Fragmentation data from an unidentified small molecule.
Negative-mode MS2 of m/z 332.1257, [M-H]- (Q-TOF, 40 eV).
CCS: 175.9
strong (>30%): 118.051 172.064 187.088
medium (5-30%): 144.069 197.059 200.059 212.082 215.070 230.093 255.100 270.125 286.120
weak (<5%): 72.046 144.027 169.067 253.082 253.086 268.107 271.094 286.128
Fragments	286.120 C15H16N3O3-, 230.093 C12H12N3O2-, 187.088 C11H11N2O-, 172.064 C10H8N2O-, 118.051 C4H8NO3-
Formula	C16H19N3O5
Groups	carboxylic acid; amide; alcohol; methoxy; benzene ring; imidazole
Smiles	C(=O)(NCC(C)(O)C(=O)O)c1nc(-c2cccc(OC)c2)[nH]c1C
